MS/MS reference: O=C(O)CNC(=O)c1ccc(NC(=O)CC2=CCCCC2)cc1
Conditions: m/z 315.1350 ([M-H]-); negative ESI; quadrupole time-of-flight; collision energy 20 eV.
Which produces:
(149.072, 12) (212.109, 20) (214.124, 28) (244.135, 3) (269.130, 4) (271.145, 59) (315.136, 100)
CCS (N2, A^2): 192.1
